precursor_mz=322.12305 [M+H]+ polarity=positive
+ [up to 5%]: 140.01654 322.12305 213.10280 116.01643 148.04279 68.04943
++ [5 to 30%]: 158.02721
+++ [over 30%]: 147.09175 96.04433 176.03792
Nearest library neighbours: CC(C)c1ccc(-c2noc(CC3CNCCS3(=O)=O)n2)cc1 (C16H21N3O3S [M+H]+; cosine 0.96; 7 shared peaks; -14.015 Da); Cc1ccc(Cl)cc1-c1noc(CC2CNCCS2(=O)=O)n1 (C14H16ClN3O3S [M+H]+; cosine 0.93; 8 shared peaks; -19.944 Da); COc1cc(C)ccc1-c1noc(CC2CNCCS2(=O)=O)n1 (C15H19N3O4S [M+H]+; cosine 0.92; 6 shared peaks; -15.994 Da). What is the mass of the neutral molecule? 321.1147. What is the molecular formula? C15H19N3O3S. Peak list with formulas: 147.09175 C9H11N2+. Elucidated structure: Cc1cc(C)cc(-c2noc(CC3CNCCS3(=O)=O)n2)c1. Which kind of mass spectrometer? Orbitrap ID-X. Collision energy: NCE 20%.
